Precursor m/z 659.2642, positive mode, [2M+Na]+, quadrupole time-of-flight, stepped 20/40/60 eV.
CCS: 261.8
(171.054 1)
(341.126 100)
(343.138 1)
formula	C20H18N2O2
smiles	c1ccc(CNC(=O)COc2ccccc2-c2ccccc2)nc1
